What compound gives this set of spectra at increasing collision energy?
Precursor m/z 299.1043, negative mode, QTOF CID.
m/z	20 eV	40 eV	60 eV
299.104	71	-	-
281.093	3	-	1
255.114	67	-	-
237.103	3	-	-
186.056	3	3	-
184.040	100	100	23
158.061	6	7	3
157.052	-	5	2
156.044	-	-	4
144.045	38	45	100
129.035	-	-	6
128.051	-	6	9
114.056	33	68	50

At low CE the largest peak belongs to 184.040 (C11H6NO2-); by high CE, 144.045 (C9H6NO-) is largest.
How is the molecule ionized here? [M-H]-
What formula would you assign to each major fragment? 255.114 C15H15N2O2-, 184.040 C11H6NO2-, 144.045 C9H6NO-, 114.056 C5H8NO2-
Suggest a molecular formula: C16H16N2O4
Give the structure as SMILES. O=C(O)C1CCCN1C(=O)Cn1ccc(=O)c2ccccc21
What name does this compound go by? 1-[2-(4-oxo-1,4-dihydroquinolin-1-yl)acetyl]pyrrolidine-2-carboxylic acid
